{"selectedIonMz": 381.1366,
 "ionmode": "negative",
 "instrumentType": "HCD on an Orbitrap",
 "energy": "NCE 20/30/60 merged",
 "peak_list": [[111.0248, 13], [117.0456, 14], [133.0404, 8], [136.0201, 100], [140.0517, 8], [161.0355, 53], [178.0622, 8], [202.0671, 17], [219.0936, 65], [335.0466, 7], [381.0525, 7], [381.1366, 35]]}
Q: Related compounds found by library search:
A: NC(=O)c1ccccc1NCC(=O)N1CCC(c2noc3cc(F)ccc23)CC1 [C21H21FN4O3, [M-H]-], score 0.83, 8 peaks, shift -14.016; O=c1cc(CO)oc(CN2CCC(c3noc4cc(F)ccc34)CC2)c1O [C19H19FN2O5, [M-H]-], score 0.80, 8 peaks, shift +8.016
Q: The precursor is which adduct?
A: [M-H]-
Q: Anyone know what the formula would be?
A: C20H19FN4O3
Q: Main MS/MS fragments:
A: 219.0936 C12H12FN2O-; 161.0355 C8H5N2O2-; 136.0201 C7H3FNO-
Q: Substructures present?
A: amide; benzene ring; pyridine; piperidine; aryl fluoride
Q: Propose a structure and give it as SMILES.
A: O=C(NCC(=O)N1CCC(c2noc3cc(F)ccc23)CC1)c1cccnc1
